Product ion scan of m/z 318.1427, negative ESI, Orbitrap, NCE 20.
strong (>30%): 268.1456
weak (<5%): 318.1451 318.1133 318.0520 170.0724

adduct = [M-H]-
formula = C17H19F2N3O
smiles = n1c(C(C)NC(=O)CC2C=CCC2)n(C(F)F)c2ccccc12
